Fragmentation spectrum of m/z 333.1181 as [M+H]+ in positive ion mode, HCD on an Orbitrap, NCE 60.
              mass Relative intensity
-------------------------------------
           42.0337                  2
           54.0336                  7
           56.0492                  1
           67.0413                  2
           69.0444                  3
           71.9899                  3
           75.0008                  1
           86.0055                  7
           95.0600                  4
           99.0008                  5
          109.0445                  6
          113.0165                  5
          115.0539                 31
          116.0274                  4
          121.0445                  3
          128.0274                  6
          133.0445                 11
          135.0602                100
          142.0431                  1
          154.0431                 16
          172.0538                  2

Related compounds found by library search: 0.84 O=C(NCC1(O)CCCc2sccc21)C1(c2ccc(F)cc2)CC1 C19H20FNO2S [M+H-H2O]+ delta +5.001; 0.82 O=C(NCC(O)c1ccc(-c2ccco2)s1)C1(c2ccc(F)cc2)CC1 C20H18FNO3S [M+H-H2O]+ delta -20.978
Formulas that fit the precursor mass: C16H17FN4OS (+0.3 ppm), C18H21ClN2S (-1.7 ppm), C14H19F2N2O3P (+2.1 ppm); 35 CHNOPSFCl formulas within 5 ppm
What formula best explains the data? C16H17FN4OS
Label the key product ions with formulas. 154.0431 C6H8N3S+; 135.0602 C9H8F+; 133.0445 C9H6F+; 115.0539 C9H7+; 54.0336 C3H4N+
Lost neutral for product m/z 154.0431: C10H10FNO
Write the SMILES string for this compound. Cc1nnc(N2CC(NC(=O)C3(c4ccc(F)cc4)CC3)C2)s1
